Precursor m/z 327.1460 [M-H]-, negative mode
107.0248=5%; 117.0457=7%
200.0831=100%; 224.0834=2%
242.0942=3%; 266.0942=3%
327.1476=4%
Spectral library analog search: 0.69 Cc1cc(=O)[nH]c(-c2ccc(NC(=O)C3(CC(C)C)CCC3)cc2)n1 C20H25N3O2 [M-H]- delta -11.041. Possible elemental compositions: C17H20N4O3 (-0.8 ppm), C9H24N6O5S (+1.2 ppm), C9H22ClFN8O2 (-1.7 ppm), C17H23ClF2N2 (+4.6 ppm); 23 CHNOPSFCl formulas within 5 ppm. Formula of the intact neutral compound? C17H20N4O3. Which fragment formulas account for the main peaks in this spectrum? 200.0831 C11H10N3O-, 107.0248 C5H3N2O-. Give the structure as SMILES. Cc1cc(=O)nc(-c2ccc(NC(=O)CC3COCCN3)cc2)[nH]1. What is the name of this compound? N-[4-(4-methyl-6-oxo-1,6-dihydropyrimidin-2-yl)phenyl]-2-(morpholin-3-yl)acetamide. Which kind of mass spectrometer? Orbitrap ID-X. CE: 45% (normalized).
